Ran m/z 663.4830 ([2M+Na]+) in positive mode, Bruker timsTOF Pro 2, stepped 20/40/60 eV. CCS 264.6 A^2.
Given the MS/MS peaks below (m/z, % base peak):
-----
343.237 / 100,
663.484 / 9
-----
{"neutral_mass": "320.2464", "formula": "C19H32N2O2"}
